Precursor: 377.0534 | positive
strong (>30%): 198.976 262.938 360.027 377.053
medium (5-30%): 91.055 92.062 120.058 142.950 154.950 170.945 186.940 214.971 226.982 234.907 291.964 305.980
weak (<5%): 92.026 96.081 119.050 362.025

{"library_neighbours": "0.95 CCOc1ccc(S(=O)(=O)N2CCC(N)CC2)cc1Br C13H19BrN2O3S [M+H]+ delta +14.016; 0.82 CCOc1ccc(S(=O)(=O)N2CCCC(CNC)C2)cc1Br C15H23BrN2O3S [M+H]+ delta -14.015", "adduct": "[M+H]+", "neutral_mass": "376.0456", "formula": "C14H21BrN2O3S", "fragments": "360.027 C14H19BrNO3S+; 262.938 C8H8BrO3S+; 198.976 C8H8BrO+", "neutral_losses": "H3N (ammonia) to 360.027", "smiles": "CCOc1ccc(S(=O)(=O)N2CCC(N)CC2C)cc1Br", "instrument": "Bruker timsTOF Pro 2", "collision_energy": "20/40/60 eV combined", "ccs": "183.2"}
